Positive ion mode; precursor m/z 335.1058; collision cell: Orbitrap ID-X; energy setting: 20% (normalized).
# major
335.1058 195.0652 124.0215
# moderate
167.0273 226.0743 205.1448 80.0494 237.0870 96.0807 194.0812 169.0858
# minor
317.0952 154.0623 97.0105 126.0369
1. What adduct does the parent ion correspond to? [M+H]+
2. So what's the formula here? C16H18N2O4S
3. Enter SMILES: COc1cc(C(=O)NN=Cc2ccsc2C)cc(OC)c1OC
